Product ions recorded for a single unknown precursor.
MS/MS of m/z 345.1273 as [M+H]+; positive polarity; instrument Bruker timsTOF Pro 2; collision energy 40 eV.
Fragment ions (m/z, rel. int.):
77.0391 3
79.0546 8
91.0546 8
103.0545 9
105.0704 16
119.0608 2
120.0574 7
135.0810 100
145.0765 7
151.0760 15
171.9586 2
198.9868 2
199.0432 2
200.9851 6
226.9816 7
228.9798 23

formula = C18H20N2O3S
smiles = COc1cc(C)c(S(=O)(=O)N2CCN=C2c2ccccc2)cc1C
